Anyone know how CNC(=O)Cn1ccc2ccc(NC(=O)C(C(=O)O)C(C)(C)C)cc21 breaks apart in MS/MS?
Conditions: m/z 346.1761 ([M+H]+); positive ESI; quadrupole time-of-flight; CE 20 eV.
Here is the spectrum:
# High [30-100%]
204.114 [C11H14N3O+] 241.062 [C13H9N2O3+]
# Mid [5-30%]
213.067 [C12H9N2O2+] 290.114 [C14H16N3O4+] 272.104 [C14H14N3O3+] 145.077 [C9H9N2+]
# Low [0-5%]
346.177 [C18H24N3O4+] 246.124 [C13H16N3O2+]
